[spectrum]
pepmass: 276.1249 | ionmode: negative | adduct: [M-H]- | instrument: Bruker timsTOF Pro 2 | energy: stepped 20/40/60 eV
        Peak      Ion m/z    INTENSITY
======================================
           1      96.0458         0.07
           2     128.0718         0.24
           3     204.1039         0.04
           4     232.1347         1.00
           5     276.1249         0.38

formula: C15H19NO4
fragments: 232.1347 C14H18NO2-; 128.0718 C6H10NO2-; 96.0458 C5H6NO-
groups: carboxylic acid; amide; methoxy; benzene ring
smiles: COC1(C(=O)Nc2cc(C(=O)O)c(C)cc2C)CCC1
name: 5-(1-methoxycyclobutaneamido)-2,4-dimethylbenzoic acid
